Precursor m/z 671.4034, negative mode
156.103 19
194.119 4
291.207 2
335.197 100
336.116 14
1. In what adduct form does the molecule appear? [2M-H]-
2. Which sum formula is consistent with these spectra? C18H28N2O4
3. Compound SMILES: O=C(O)CCC1CCCCN1C(=O)C1CC(=O)N(C2CCCC2)C1
4. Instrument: Bruker timsTOF Pro 2
5. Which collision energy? stepped 20/40/60 eV
6. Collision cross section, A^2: 257.4
